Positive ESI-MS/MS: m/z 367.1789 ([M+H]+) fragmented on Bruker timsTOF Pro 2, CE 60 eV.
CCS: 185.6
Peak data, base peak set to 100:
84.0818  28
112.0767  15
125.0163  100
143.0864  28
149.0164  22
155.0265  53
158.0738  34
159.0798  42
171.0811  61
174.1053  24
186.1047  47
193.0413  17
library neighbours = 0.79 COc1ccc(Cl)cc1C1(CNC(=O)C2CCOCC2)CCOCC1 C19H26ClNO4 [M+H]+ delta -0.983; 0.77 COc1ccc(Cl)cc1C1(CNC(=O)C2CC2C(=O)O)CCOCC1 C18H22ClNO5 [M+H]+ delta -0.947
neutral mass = 366.1710
candidate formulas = C19H27ClN2O3 (+1.6 ppm), C15H28F2N4S2 (-2.0 ppm), C15H20F2N8O (-3.3 ppm); 65 CHNOPSFCl formulas within 10 ppm
formula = C19H27ClN2O3
precursor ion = C19H28ClN2O3+
rdbe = 7
smiles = c1cc(Cl)cc(C2(CNC(=O)C3CCCC3N)CCOCC2)c1OC
name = 2-amino-N-{[4-(5-chloro-2-methoxyphenyl)oxan-4-yl]methyl}cyclopentane-1-carboxamide
